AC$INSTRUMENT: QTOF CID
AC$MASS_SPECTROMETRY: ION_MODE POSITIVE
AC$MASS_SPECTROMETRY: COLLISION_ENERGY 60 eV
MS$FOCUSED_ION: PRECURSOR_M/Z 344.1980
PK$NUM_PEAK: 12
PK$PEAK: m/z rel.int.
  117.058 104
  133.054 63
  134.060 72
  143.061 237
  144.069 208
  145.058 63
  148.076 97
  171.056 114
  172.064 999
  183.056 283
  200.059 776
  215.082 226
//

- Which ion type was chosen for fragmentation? [M+H]+
- Uncharged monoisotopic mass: 343.1896
- PRECURSOR_FORMULA: C19H26N3O3+
- Interpreted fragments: 215.082 C12H11N2O2+; 200.059 C11H8N2O2+; 183.056 C11H7N2O+; 172.064 C10H8N2O+; 171.056 C10H7N2O+; 144.069 C9H8N2+; 143.061 C9H7N2+
- m/z 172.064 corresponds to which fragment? C10H8N2O+
- Neutral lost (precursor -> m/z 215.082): C7H15NO
- So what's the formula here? C19H25N3O3
- Determine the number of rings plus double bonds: 9
- What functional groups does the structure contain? amide, methoxy, benzene ring, piperidine, pyrazole
- Molecular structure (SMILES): COc1ccccc1-n1ncc(C(=O)N2CCC(C)C(OC)C2)c1C
- Compound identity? 3-methoxy-1-[1-(2-methoxyphenyl)-5-methyl-1H-pyrazole-4-carbonyl]-4-methylpiperidine
